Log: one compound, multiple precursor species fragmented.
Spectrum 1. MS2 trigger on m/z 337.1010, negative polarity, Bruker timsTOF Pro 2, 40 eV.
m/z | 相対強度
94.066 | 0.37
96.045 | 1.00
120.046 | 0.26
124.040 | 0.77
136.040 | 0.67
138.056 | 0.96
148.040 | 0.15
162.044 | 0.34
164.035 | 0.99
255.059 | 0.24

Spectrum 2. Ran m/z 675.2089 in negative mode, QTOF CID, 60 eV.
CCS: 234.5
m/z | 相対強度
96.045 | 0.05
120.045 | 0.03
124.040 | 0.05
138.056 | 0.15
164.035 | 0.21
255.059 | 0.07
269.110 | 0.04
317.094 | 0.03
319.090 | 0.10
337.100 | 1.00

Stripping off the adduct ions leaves 338.1083 from 337.1010 as [M-H]-, 338.1081 from 675.2089 as [2M-H]-.
1. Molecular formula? C16H16F2N2O4
2. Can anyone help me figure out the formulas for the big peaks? from the [M-H]- precursor, 164.035 C8H6NO3-; 138.056 C7H8NO2-; 136.040 C7H6NO2-; 124.040 C6H6NO2-; 96.045 C5H6NO-
3. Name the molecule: N-{[3-(difluoromethoxy)phenyl]methyl}-2-(4-hydroxy-6-methyl-2-oxo-1,2-dihydropyridin-1-yl)acetamide
4. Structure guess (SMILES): Cc1cc(O)cc(=O)n1CC(=O)NCc1cccc(OC(F)F)c1
